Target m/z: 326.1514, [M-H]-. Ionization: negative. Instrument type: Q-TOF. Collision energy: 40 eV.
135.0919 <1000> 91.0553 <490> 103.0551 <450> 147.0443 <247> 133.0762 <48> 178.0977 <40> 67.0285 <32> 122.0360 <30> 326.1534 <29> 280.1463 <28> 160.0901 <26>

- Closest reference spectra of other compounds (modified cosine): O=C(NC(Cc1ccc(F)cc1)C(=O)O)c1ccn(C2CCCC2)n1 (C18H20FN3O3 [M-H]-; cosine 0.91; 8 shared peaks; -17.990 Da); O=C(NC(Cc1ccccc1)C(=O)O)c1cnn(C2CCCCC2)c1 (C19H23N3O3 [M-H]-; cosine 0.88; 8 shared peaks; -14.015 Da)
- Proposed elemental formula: C18H21N3O3
- Major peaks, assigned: 178.0977 C9H12N3O-, 147.0443 C9H7O2-, 135.0919 C8H11N2-, 133.0762 C8H9N2-, 103.0551 C8H7-, 91.0553 C7H7-, 67.0285 C3H3N2-
- Calc. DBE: 10
- Functional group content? carboxylic acid, amide, benzene ring, pyrazole
- Canonical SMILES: O=C(NC(Cc1ccccc1)C(=O)O)c1ccn(C2CCCC2)n1
